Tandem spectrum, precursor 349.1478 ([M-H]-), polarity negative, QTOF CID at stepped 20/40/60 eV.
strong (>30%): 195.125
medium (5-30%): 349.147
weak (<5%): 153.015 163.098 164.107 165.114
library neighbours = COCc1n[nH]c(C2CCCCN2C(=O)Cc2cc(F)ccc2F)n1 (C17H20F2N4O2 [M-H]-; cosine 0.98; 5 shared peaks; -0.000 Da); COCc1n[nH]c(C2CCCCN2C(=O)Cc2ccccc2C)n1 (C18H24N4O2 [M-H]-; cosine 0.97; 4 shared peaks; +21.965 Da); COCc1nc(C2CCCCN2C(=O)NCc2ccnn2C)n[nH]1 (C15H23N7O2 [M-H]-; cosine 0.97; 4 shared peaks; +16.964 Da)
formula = C17H20F2N4O2
smiles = COCc1n[nH]c(C2CCCCN2C(=O)Cc2cccc(F)c2F)n1
